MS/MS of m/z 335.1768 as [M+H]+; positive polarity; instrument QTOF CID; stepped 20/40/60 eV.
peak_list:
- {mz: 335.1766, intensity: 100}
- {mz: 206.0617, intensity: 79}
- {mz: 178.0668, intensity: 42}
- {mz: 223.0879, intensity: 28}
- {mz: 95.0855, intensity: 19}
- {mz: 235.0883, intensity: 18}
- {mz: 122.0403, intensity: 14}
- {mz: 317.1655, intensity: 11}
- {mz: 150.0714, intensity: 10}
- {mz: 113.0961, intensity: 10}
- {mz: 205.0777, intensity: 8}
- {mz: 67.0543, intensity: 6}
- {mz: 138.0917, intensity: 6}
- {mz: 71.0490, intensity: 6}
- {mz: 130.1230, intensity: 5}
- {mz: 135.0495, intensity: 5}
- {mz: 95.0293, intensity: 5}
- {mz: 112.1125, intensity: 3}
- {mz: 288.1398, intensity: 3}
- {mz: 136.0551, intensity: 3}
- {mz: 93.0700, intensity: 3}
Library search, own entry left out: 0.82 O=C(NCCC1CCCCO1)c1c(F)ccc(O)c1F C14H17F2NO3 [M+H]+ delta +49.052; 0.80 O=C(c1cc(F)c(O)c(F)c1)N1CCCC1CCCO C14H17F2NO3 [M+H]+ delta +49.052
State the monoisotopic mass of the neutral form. 334.1693
What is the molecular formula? C18H23FN2O3
For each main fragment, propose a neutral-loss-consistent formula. 317.1655 C18H22FN2O2+; 235.0883 C12H12FN2O2+; 223.0879 C11H12FN2O2+; 206.0617 C11H9FNO2+; 178.0668 C10H9FNO+; 150.0714 C9H9FN+; 122.0403 C7H5FN+; 95.0855 C7H11+
State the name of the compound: 1-(4-fluorophenyl)-N-[2-(oxan-2-yl)ethyl]-2-oxopyrrolidine-3-carboxamide
Please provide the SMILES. O=C(NCCC1CCCCO1)C1CCN(c2ccc(F)cc2)C1=O
